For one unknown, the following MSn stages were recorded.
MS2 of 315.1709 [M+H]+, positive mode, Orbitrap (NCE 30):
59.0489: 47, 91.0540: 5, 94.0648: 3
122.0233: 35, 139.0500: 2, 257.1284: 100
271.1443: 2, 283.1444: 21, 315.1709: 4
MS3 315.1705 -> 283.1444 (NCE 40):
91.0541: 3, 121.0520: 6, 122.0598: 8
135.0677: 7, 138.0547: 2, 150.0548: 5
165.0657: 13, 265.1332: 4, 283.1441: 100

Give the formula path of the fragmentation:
C18H23N2O3+ -(CH4O)-> C17H19N2O2+
1. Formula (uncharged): C18H22N2O3
2. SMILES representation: COCCOc1cc(C(=O)NCCCc2ccccc2)ccn1
